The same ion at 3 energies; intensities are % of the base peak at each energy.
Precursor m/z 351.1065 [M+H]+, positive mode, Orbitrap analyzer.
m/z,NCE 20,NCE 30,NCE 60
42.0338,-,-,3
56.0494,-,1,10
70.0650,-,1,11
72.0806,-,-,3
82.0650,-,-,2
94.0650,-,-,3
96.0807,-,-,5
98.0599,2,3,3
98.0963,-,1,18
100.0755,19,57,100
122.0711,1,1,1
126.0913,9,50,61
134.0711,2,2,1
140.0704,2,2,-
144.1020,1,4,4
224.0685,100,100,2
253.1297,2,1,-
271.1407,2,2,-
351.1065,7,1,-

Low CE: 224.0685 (C7H15NO5P+) most intense. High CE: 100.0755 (C5H10NO+) most intense.
1. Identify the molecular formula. C11H19N4O7P
2. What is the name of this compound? Dextrorotation nimorazole phosphate ester
3. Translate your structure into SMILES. P(=O)(O)(O)OC(CN1CCOCC1)Cn1c([N+](=O)[O-])cnc1C
